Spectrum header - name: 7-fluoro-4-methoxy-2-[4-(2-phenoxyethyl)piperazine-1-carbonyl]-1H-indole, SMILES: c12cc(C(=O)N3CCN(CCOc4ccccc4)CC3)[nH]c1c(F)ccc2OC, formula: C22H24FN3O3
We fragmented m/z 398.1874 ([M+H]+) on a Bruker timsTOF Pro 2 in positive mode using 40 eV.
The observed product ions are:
84.081 | 3 C5H10N+
113.108 | 17 C6H13N2+
121.066 | 3
137.041 | 4
164.052 | 20 C9H7FNO+
164.108 | 5
192.047 | 55 C10H7FNO2+
207.150 | 100
CCS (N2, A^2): 206.2
